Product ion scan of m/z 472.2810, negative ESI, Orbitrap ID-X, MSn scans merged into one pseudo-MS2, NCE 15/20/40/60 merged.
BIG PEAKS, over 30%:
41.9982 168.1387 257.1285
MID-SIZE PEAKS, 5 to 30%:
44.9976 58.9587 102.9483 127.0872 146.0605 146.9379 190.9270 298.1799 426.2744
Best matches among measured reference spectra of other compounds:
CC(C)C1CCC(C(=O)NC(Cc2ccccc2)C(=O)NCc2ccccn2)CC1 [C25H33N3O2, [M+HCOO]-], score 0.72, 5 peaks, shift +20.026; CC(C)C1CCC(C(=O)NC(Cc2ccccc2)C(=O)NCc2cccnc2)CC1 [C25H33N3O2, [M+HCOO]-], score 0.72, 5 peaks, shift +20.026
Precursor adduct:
[M+HCOO]-
exact_mass_neutral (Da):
427.2835
Which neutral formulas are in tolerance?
C22H41ClF3NO (-0.2 ppm), C23H39F2N3S (-1.1 ppm), C25H37N3O3 (-1.6 ppm), C20H40F3N3OS (-3.8 ppm), C18H42N3O6P (+3.9 ppm); 23 CHNOPSFCl formulas within 5 ppm
Q: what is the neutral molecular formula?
C25H37N3O3
Neutral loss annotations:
CH2O2 (formic acid from the adduct) to 426.2744
Which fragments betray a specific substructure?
41.9982 = cyanate
Sum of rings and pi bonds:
9
Compound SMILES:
CC(C)C1CCC(C(=O)NC(Cc2ccccc2)C(=O)N2CCC(C(N)=O)CC2)CC1
